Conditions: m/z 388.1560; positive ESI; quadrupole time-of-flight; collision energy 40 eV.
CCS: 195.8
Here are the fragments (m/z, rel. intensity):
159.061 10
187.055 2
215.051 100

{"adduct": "[M+H]+", "formula": "C21H22FNO5", "smiles": "O=C(O)CCN(C(=O)c1ccc(Oc2cccc(F)c2)cc1)C1CCOCC1"}
